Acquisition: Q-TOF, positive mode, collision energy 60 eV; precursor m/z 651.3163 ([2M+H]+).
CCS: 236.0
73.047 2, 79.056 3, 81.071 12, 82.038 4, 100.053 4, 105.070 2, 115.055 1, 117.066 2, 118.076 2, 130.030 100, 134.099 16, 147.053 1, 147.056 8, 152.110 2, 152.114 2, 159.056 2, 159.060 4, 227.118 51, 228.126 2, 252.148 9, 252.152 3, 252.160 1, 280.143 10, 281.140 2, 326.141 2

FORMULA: C17H19N5O2
PRECURSOR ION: C34H39N10O4+
RDBE: 11
SMILES: N#Cc1cccc(C(=O)NC2CCCCC2n2cc(CO)nn2)c1
